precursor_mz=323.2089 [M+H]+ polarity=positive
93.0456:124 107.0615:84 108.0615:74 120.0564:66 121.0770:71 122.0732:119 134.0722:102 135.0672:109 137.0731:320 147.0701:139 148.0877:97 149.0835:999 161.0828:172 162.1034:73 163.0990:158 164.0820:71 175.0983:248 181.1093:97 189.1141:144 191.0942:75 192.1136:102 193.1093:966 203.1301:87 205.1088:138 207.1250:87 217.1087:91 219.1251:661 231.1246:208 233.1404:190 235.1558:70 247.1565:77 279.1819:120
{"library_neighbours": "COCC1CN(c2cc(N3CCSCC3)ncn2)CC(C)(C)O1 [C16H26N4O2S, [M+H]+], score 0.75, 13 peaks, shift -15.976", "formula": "C16H26N4O3", "precursor_ion": "C16H27N4O3+", "fragments": "231.1246 C12H15N4O+; 219.1251 C11H15N4O+; 193.1093 C9H13N4O+; 175.0983 C9H11N4+; 149.0835 C7H9N4+", "groups": "methoxy; morpholine; pyrimidine", "smiles": "COCC1CN(c2cc(N3CCOCC3)ncn2)CC(C)(C)O1", "instrument": "Bruker timsTOF Pro 2", "collision_energy": "60 eV", "ccs": "180.6"}
